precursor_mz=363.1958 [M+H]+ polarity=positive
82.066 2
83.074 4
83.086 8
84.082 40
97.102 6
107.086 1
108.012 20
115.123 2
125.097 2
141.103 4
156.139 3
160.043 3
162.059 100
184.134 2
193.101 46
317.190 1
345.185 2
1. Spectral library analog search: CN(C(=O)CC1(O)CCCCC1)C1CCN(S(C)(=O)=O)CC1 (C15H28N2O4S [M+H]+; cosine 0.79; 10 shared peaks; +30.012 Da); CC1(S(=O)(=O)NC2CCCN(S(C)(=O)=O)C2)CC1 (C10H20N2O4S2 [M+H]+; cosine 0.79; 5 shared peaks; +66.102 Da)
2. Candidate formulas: C11H25F3N6O4 (-1.1 ppm), C16H30N2O5S (+2.7 ppm), C17H31FN2OS2 (+6.5 ppm); 52 CHNOPSFCl formulas within 10 ppm
3. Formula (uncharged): C16H30N2O5S
4. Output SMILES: CC(C)CC(C)(CC(=O)O)C(=O)N(C)C1CCN(S(C)(=O)=O)CC1
5. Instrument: Bruker timsTOF Pro 2
6. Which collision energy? 40 eV
7. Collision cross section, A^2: 189.3
